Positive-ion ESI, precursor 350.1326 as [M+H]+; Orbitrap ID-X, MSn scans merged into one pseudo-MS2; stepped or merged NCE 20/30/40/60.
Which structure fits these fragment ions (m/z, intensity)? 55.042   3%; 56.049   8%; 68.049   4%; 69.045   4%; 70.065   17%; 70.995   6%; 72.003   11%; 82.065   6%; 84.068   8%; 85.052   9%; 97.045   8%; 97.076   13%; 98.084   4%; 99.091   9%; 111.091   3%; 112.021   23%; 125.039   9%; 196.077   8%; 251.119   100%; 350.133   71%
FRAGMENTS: 251.119 C13H16FN2O2+, 112.021 C5H6NS+, 99.091 C5H11N2+, 97.076 C5H9N2+, 70.065 C4H8N+
FORMULA: C17H20FN3O2S
GROUPS: amide, tertiary amine, benzene ring, piperazine, thiazole, aryl fluoride
SMILES: Cc1csc(CN2CCN(C(=O)COc3ccccc3F)CC2)n1
